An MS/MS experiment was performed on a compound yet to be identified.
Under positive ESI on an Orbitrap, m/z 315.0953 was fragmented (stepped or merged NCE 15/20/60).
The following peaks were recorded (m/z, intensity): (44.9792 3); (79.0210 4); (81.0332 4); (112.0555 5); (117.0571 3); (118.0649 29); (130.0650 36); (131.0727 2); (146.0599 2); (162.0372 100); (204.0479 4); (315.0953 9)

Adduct [M+H]+ -> M = 315.0953 - 1.0073 = 314.0880 Da
Formula: C17H15FN2OS, -2.8 ppm, RDBE 11 (one of 34 candidates at 5 ppm).
So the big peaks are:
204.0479 C11H10NOS+, loss of C6H6FN
162.0372 C9H8NS+, loss of C8H8FNO
130.0650 C9H8N+, loss of C8H8FNOS
118.0649 C8H8N+, loss of C9H8FNOS
117.0571 C8H7N+, loss of C9H9FNOS
112.0555 C6H7FN+, loss of C11H9NOS
The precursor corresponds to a C17H15FN2OS species with structure O=C(CSc1c(C)[nH]c2ccccc12)Nc1ccc(F)cc1.
